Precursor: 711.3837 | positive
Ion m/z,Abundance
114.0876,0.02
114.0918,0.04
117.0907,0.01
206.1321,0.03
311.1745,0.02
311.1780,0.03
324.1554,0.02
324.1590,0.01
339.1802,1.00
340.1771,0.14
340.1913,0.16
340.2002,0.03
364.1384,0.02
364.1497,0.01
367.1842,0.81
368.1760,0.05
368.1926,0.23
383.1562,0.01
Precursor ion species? [2M+Na]+
Theoretical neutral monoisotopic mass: 344.1961
Provide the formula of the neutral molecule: C17H24N6O2
What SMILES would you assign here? COC1CC(CN(C)C(=O)Cn2nnc(-c3ccccc3)n2)N(C)C1
MS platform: Bruker timsTOF Pro 2
Energy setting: 40 eV
CCS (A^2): 245.0
